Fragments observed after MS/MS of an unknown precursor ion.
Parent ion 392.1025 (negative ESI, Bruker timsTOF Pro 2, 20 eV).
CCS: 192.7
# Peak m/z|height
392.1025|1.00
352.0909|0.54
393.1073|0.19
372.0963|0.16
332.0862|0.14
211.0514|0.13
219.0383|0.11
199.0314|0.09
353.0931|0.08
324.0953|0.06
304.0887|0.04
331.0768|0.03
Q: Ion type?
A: [M-H]-
Q: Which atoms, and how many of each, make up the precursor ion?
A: C19H14F4N3O2-
Q: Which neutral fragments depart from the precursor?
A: FH (hydrogen fluoride) to 372.0963
Q: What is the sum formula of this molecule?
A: C19H15F4N3O2
Q: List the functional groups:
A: amide; benzene ring; pyrazole; trifluoromethyl; aryl fluoride
Q: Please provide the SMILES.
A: c1(C(NC(=O)c2cc(=O)n(-c3ccc(C)cc3)[nH]2)C(F)(F)F)ccc(F)cc1
